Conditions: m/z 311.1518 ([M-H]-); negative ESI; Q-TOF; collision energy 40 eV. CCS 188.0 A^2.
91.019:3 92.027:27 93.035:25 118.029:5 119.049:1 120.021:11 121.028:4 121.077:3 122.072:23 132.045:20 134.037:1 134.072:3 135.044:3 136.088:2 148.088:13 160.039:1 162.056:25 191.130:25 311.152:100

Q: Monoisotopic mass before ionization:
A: 312.1586
Q: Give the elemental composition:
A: C17H20N4O2
Q: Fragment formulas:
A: 191.130 C10H15N4-; 162.056 C9H8NO2-; 148.088 C8H10N3-; 132.045 C8H6NO-; 122.072 C6H8N3-; 121.028 C7H5O2-; 118.029 C7H4NO-; 93.035 C6H5O-
Q: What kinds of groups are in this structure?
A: amide, phenol, benzene ring, piperazine, pyrimidine
Q: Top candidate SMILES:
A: Cc1cnc(N2CCN(C(=O)c3ccc(O)cc3)CC2)nc1C
Q: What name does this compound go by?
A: 4-[4-(4,5-dimethylpyrimidin-2-yl)piperazine-1-carbonyl]phenol
